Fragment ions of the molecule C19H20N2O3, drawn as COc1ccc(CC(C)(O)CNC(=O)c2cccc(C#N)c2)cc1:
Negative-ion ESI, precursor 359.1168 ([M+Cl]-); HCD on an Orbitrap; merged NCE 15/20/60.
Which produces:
323.1392 100 C19H19N2O3-, 359.1154 52, 201.0661 26 C11H9N2O2-, 98.0242 22 C4H4NO2-, 107.0496 15 C7H7O-, 102.0343 13 C7H4N-, 70.0293 10 C3H4NO-, 106.0418 7, 137.0964 5 C9H13O-, 41.9980 3 CNO-
